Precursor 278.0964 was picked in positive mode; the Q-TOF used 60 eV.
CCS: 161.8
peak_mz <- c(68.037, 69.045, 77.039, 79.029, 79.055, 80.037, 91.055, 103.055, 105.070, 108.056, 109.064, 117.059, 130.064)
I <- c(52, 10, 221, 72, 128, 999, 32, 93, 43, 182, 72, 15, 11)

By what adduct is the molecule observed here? [M+H]+. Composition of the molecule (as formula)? C13H15N3O2S. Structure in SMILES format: CCc1ccccc1S(=O)(=O)N(C)c1cnccn1.
